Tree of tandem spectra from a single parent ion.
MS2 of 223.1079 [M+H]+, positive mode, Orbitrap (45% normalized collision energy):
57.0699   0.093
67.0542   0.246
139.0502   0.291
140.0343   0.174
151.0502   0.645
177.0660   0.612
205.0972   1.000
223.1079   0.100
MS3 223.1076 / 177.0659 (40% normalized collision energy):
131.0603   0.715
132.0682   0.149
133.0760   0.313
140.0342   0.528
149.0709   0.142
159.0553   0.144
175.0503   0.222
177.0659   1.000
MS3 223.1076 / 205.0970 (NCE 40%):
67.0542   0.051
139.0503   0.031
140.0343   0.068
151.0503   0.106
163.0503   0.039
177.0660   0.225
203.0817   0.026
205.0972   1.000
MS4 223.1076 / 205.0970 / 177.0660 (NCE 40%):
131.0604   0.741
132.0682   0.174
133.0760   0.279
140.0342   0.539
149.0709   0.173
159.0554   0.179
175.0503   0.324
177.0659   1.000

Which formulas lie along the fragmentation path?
C11H15N2O3+, minus C2H6O gives C9H9N2O2+
C11H15N2O3+, minus H2O gives C11H13N2O2+, minus C2H4 gives C9H9N2O2+
formula: C11H14N2O3
smiles: O=C(O)c1ccnc(N2CCCC2CO)c1
